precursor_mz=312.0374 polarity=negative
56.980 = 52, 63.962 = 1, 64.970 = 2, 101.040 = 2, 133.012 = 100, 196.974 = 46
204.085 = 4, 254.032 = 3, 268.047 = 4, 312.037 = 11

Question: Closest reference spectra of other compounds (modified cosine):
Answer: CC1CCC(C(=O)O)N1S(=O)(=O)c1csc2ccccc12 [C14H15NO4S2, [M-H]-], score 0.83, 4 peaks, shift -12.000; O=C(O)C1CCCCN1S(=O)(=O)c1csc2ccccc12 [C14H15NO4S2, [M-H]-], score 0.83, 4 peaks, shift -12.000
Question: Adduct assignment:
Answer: [M-H]-
Question: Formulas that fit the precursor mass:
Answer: C13H15NO4S2 (+1.4 ppm), C9H11F3N3O4P (+2.4 ppm), C8H10F3N5O3S (-3.1 ppm); 33 CHNOPSFCl formulas within 5 ppm
Question: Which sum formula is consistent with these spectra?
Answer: C13H15NO4S2
Question: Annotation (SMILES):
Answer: CCCN(CC(=O)O)S(=O)(=O)c1csc2ccccc12
Question: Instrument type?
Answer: Orbitrap ID-X, MSn scans merged into one pseudo-MS2
Question: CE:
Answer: stepped or merged NCE 20/30/40/60
